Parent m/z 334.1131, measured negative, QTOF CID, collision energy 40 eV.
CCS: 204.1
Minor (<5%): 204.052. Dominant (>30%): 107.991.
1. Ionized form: [M-H]-
2. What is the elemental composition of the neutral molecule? C18H17N5S
3. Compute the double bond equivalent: 13
4. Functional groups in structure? aniline nitrogen; nitrile; benzene ring; thiophene
5. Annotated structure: N#Cc1csc(CNc2ccc(-c3nnc4n3CCCC4)cc2)c1
